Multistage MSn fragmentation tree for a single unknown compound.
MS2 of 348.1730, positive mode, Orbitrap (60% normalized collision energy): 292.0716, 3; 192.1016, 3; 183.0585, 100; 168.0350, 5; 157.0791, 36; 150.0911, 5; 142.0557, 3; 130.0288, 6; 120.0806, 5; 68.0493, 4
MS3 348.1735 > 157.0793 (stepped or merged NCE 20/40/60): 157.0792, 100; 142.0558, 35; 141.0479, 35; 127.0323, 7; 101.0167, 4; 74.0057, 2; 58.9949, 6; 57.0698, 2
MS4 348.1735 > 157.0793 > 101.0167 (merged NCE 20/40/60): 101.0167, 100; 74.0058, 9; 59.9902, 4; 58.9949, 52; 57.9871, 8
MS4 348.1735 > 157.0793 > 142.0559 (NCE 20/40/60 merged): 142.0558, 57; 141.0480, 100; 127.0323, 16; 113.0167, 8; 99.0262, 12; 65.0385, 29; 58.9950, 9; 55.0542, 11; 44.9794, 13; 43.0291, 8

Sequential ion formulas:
C18H26N3O2S+ -(C11H13NO2)-> C7H13N2S+ -(C4H8)-> C3H5N2S+
C18H26N3O2S+ -(C11H13NO2)-> C7H13N2S+ -(CH3)-> C6H10N2S+
Question: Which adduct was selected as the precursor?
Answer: [M+H]+
Question: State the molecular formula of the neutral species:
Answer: C18H25N3O2S
Question: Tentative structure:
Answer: CC(C)(C)c1csc(NC(=O)CC2(n3cccc3)CCOCC2)n1
